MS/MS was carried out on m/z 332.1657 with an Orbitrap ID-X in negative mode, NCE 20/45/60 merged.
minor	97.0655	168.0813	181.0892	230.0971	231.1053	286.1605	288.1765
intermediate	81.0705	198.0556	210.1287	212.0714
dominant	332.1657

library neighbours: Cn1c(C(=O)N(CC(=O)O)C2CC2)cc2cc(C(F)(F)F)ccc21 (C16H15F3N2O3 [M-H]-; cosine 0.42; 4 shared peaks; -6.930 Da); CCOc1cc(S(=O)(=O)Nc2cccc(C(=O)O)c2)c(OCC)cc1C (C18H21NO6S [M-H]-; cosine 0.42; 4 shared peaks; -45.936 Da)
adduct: [M-H]-
neutral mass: 333.1729
formula: C22H23NO2
precursor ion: C22H22NO2-
smiles: CCCCc1c(O)cc(-c2ccccc2)n(Cc2ccccc2)c1=O
